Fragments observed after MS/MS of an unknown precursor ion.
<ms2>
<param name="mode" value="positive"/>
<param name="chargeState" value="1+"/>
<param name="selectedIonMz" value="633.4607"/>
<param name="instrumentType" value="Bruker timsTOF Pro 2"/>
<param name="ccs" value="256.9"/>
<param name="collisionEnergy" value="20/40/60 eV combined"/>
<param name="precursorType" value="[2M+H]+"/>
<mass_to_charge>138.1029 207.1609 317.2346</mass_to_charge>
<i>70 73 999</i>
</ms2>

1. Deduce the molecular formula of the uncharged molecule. C18H28N4O
2. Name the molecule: 1-(3,3-dimethylcyclobutanecarbonyl)-2-{5H,6H,7H,8H,9H-[1,2,4]triazolo[4,3-a]azepin-3-yl}pyrrolidine
3. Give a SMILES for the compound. CC1(C)CC(C(=O)N2CCCC2c2nnc3n2CCCCC3)C1
